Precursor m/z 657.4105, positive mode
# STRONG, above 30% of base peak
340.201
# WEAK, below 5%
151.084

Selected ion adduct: [2M+Na]+. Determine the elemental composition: C18H27N3O2. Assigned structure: CCC(Cc1ccc(C)cc1)NC(=O)N1CCCC1C(=O)NC. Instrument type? Bruker timsTOF Pro 2. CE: 20/40/60 eV combined. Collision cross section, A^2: 255.3.
